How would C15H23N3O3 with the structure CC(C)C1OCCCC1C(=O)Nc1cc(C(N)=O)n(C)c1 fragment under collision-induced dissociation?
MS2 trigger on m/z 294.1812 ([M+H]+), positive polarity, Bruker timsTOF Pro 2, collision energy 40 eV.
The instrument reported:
mass=81.071, height=13 "C6H9+"
mass=95.061, height=25 "C5H7N2+"
mass=97.077, height=100 "C5H9N2+"
mass=109.102, height=64 "C8H13+"
mass=123.056, height=57 "C6H7N2O+"
mass=138.067, height=94 "C6H8N3O+"
mass=140.083, height=15 "C6H10N3O+"
mass=149.035, height=12 "C7H5N2O2+"
CCS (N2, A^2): 176.4
